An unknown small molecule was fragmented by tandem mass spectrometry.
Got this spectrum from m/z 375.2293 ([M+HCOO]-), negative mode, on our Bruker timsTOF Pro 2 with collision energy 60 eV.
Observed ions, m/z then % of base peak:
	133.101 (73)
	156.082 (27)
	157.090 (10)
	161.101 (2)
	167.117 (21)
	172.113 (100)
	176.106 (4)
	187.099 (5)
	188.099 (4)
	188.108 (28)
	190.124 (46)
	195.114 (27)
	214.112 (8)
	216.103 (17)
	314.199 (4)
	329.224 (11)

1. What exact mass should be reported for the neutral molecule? 330.2307
2. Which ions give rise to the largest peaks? 190.124 C12H16NO-; 172.113 C12H14N-; 133.101 C10H13-
3. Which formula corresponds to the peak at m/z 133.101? C10H13-
4. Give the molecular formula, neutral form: C20H30N2O2
5. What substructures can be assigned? amide; benzene ring
6. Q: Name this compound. 2-[(4-tert-butylphenyl)formamido]-N-(4-methylcyclohexyl)acetamide
7. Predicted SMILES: N(CC(=O)NC1CCC(C)CC1)C(=O)c1ccc(C(C)(C)C)cc1
